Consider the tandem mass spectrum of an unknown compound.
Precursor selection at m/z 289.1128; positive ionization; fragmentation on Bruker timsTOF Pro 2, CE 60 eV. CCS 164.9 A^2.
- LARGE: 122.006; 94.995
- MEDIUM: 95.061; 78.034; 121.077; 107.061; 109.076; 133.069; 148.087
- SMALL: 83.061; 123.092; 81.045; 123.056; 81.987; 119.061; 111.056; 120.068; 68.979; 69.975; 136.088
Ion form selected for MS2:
[M+H]+
Which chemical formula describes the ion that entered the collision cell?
C14H17N4OS+
So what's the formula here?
C14H16N4OS
Proposed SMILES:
C(#N)c1ccc(CNC2CCOC2c2nccn2C)s1
